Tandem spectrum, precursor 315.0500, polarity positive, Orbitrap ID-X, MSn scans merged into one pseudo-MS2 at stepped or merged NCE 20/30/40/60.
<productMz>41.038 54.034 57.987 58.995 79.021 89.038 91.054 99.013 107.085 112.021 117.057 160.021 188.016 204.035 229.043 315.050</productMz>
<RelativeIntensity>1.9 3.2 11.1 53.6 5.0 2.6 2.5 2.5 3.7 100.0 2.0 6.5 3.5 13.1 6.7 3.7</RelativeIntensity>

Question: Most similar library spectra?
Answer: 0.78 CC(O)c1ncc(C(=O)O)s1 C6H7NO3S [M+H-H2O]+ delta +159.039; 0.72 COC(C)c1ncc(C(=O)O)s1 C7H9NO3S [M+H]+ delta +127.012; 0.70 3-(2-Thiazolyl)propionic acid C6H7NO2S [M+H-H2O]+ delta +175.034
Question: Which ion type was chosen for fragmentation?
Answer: [M]+
Question: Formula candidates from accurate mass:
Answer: C12H14NO7P (-0.8 ppm), C15H13N3OS2 (+1.7 ppm), C13H18NO2PS2 (-3.5 ppm); 37 CHNOPSFCl formulas within 5 ppm
Question: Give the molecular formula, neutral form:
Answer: C15H13N3OS2
Question: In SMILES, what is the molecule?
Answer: O=C(NCCc1nccs1)c1cnc2c(S)cccc2c1
